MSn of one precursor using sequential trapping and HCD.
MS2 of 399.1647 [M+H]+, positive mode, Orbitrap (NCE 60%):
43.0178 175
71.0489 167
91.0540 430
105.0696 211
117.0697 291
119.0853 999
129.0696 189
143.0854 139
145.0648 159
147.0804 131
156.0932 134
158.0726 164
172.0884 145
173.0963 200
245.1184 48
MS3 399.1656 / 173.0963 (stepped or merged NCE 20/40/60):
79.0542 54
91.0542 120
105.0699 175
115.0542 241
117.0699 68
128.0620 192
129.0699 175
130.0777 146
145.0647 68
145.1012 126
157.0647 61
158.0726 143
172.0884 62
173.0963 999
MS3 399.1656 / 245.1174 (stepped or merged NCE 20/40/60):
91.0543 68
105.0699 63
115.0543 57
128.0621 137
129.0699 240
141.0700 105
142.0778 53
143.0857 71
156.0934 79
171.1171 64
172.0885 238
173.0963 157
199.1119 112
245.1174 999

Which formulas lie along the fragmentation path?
C19H27O9+, minus C7H14O8 gives C12H13O+
C19H27O9+, minus C4H10O6 gives C15H17O3+
1. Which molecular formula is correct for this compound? C19H26O9
2. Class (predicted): Lipids and lipid-like molecules > Prenol lipids > Sesquiterpenoids
3. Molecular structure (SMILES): C1(C)CC(O)C(O)C2=CC(=O)C3(C(=C)COC(=O)C(O)C(O)CO)OC3C21C
